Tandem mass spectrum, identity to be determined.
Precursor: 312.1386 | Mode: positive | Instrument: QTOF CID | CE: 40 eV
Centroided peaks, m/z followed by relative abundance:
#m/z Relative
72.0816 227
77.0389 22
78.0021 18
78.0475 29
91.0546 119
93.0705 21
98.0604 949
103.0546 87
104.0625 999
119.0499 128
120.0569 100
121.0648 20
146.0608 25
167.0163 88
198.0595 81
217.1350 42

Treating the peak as [M+H]+ leaves a neutral of 312.1386 - 1.0073 = 311.1313 Da.
Accurate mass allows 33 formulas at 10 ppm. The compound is C14H21N3O3S (+3.1 ppm, 6 rings plus double bonds).
Candidate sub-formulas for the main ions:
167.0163 C8H7O2S+, loss of C6H15N3O
119.0499 C8H7O+, loss of C6H15N3O2S
104.0625 C8H8+, loss of C6H14N3O3S
103.0546 C8H7+, loss of C6H15N3O3S
98.0604 C5H8NO+, loss of C9H14N2O2S
91.0546 C7H7+, loss of C7H15N3O3S; benzyl/tropylium
72.0816 C4H10N+, loss of C10H12N2O3S
Substructure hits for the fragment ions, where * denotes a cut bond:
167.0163 *Cc1ccc(CS(*)(=O)=O)cc1
104.0625 *Cc1ccc(C*)cc1
103.0546 *Cc1ccc(C*)cc1
98.0604 *C(=O)N1CCCC1
We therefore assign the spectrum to CNS(=O)(=O)Cc1ccc(CNC(=O)N2CCCC2)cc1, a compound of formula C14H21N3O3S.
